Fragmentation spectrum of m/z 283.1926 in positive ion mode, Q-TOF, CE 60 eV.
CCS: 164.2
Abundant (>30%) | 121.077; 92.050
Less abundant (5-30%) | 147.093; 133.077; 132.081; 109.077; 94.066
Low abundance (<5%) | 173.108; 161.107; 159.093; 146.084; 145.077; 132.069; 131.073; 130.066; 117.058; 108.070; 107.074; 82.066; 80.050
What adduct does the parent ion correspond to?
[M+H]+
Candidate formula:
C17H22N4
Structure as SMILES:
Cc1ccnc(NCC2CCN(Cc3cccnc3)C2)c1
